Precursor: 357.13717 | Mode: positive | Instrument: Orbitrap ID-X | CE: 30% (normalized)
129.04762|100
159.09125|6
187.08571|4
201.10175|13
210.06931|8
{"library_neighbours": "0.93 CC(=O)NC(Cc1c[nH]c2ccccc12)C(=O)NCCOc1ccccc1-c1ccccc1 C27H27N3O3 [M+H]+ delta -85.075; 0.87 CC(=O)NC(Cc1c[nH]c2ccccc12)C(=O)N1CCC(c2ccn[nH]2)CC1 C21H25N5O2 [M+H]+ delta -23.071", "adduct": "[M+H]+", "neutral_mass": "356.1307", "formula": "C18H20N4O2S", "fragments": "210.06931 C9H12N3OS+, 201.10175 C12H13N2O+, 129.04762 C5H9N2S+", "smiles": "n1c(NC(=O)C(Cc2c[nH]c3ccccc23)NC(C)=O)sc(C)c1C"}
